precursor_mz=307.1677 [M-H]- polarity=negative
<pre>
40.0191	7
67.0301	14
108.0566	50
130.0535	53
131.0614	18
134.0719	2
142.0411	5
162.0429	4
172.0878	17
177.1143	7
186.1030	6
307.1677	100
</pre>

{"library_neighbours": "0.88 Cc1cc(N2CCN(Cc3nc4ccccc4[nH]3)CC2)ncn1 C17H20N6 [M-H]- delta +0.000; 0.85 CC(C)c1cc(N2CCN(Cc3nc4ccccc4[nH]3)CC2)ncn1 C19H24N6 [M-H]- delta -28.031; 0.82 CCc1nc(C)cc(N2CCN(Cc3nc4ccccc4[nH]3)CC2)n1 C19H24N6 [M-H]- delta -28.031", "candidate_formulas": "C17H20N6 (+0.1 ppm), C9H21F5N6 (+0.6 ppm), C14H29O5P (-0.9 ppm), C15H29ClO4 (-1.5 ppm), C16H24N2O4 (+4.4 ppm); 12 CHNOPSFCl formulas within 5 ppm", "formula": "C17H20N6", "fragments": "131.0614 C8H7N2-; 130.0535 C8H6N2-; 108.0566 C5H6N3-", "groups": "tertiary amine, benzene ring, piperazine, imidazole, pyrimidine", "smiles": "n1c(N2CCN(Cc3nc4ccccc4[nH]3)CC2)ccnc1C", "instrument": "Orbitrap ID-X, MSn scans merged into one pseudo-MS2", "collision_energy": "stepped or merged NCE 20/40/45/60"}
